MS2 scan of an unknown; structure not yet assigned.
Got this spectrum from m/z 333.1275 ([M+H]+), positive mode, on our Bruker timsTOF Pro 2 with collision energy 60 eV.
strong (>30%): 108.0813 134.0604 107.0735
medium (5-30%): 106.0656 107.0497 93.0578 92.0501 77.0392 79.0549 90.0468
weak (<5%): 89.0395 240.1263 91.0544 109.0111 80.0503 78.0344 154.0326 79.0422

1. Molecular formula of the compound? C17H20N2O3S
2. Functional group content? amide, benzene ring, pyridine
3. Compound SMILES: CCS(=O)(=O)c1ccc(CNC(=O)Cc2ccncc2C)cc1
4. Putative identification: N-{[4-(ethanesulfonyl)phenyl]methyl}-2-(3-methylpyridin-4-yl)acetamide
